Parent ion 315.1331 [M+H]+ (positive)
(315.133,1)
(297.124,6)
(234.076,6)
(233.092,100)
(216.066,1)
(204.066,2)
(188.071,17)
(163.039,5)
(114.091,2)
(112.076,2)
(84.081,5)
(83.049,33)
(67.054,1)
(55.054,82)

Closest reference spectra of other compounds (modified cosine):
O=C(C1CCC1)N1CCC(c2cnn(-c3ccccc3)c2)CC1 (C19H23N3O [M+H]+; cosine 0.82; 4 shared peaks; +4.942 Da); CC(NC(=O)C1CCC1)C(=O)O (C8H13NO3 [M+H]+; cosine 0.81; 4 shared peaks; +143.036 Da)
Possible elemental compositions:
C14H22ClF3O2 (-0.7 ppm), C18H19FN2S (+1.7 ppm), C17H18N2O4 (-2.7 ppm); 23 CHNOPSFCl formulas within 5 ppm
Give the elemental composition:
C17H18N2O4
Write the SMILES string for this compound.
C1(C(=O)NCc2cc(-c3ccc4c(c3)OCCO4)on2)CCC1
Instrument:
Orbitrap ID-X
CE:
NCE 30%
